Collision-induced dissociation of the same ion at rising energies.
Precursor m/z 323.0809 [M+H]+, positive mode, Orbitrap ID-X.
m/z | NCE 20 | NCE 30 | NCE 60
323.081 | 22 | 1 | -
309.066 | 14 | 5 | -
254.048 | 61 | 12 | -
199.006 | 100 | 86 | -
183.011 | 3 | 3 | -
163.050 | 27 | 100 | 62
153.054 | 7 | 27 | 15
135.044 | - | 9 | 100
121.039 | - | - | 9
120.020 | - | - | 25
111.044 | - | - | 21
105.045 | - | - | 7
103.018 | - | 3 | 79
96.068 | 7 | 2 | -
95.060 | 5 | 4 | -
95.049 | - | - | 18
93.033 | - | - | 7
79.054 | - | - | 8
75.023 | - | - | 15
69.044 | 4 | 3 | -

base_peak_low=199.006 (C8H7O4S+); base_peak_high=135.044 (C8H7O2+)
{"formula": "C13H14N4O4S", "smiles": "c1cc(C(=O)OC)ccc1S(=O)(=O)N1CC(n2ccnn2)C1"}
